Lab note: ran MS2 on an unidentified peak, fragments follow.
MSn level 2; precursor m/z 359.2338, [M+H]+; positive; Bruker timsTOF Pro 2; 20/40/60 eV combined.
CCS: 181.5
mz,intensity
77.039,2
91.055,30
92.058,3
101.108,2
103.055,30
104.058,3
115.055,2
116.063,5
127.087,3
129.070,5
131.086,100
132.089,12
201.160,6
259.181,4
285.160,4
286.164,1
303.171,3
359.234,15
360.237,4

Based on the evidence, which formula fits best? C21H30N2O3. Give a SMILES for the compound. CC(C)COC(=O)N1CCCN(C(=O)C2(c3ccccc3)CCC2)CC1.
